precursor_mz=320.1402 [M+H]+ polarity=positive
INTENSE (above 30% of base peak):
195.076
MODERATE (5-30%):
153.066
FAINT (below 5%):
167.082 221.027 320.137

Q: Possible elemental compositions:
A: C16H18FN3O3 (-0.9 ppm), C10H19FN7O2P (+2.3 ppm), C9H15F2N9O2 (+3.9 ppm), C11H21N5O4S (+4.7 ppm); 22 CHNOPSFCl formulas within 5 ppm
Q: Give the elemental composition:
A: C16H18FN3O3
Q: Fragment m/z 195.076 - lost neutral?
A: C7H8FN
Q: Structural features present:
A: amide, benzene ring, pyrimidine, aryl fluoride
Q: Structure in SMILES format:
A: Cc1ccc(NC(=O)CCc2c(C)[nH]c(=O)n(C)c2=O)cc1F
Q: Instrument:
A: Orbitrap ID-X
Q: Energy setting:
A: NCE 20
